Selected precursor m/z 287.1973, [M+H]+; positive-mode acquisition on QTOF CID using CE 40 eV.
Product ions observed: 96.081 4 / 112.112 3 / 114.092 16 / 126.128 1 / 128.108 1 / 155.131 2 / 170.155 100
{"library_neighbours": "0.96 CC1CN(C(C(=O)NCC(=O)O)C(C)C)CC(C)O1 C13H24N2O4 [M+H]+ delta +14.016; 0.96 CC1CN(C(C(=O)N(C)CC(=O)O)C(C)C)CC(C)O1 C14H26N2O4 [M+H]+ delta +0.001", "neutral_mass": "286.1893", "formula": "C14H26N2O4", "smiles": "CC1CN(C(C(=O)NCCC(=O)O)C(C)C)CC(C)O1", "name": "3-[2-(2,6-dimethylmorpholin-4-yl)-3-methylbutanamido]propanoic acid"}
